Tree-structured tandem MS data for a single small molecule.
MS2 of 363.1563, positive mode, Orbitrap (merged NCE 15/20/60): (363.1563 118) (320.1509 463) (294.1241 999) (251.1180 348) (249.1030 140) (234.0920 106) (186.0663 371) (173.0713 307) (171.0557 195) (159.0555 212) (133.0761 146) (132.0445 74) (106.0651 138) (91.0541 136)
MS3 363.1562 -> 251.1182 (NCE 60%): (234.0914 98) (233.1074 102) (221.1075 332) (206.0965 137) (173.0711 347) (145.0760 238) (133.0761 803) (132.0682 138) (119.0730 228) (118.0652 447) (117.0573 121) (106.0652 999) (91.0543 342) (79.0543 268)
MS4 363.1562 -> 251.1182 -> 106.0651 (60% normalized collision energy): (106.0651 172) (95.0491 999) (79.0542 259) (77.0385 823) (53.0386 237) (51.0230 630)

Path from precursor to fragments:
C19H19N6O2+ -(C3H4N4O)-> C16H15N2O+ -(C9H7NO)-> C7H8N+
Q: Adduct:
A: [M+H]+
Q: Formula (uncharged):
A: C19H18N6O2
Q: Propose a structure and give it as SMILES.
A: NC(=O)N1CCc2cc(NC(=O)c3ccccc3Cn3cncn3)ccc21
